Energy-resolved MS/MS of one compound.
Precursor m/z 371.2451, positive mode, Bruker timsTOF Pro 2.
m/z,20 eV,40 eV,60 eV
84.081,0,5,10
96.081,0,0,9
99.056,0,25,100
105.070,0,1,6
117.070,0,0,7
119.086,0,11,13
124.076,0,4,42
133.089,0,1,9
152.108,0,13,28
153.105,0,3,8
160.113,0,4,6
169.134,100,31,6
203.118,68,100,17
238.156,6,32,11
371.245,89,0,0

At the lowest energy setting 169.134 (C9H17N2O+) is the base peak; at the highest, 99.056 (C4H7N2O+) is.
Adduct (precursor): [M+H]+. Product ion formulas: 238.156 C12H20N3O2+, 203.118 C12H15N2O+, 169.134 C9H17N2O+, 152.108 C9H14NO+, 124.076 C7H10NO+, 119.086 C9H11+, 99.056 C4H7N2O+, 84.081 C5H10N+. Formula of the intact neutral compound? C21H30N4O2. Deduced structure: C1(=O)CCCN1C1CCN(C(=O)NCCN2CCc3ccccc3C2)CC1.
